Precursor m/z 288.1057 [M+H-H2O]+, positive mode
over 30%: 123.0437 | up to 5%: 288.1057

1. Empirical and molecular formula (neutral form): C16H19NO3S
2. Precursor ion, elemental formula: C16H18NO2S+
3. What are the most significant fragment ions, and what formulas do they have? 123.0437 C7H7O2+
4. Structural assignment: o1c(C)cc(C(=O)NCC2(O)CCCc3sccc32)c1C
5. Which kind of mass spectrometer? Orbitrap ID-X
6. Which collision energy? 30% (normalized)
